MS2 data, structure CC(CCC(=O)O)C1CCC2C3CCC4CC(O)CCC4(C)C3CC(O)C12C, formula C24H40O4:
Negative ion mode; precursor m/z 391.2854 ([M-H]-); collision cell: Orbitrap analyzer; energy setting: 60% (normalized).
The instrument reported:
**5-30%** 69.034 [C4H5O-],347.295 [C23H39O2-],355.263 [C24H35O2-]
**above 30% of base peak** 327.268 [C23H35O-],343.263 [C23H35O2-],345.278 [C23H37O2-],391.284 [C24H39O4-]
